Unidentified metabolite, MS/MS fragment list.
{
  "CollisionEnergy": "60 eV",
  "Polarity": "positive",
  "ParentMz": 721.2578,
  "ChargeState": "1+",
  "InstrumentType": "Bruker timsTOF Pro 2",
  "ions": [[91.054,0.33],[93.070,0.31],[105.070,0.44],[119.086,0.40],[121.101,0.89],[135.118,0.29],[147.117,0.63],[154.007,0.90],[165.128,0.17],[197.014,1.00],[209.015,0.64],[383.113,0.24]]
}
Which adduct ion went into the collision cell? [2M+H]+
neutral_monoisotopic_mass: 360.1256
Parent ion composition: C34H41N8O6S2+
Predicted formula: C17H20N4O3S
Notes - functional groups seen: amide, thiazole
Q: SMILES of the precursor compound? c1(-c2nnc(C(=O)N3CC4(CCC4)C3C3CCOCC3)o2)cscn1
What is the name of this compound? 1-(oxan-4-yl)-2-[5-(1,3-thiazol-4-yl)-1,3,4-oxadiazole-2-carbonyl]-2-azaspiro[3.3]heptane
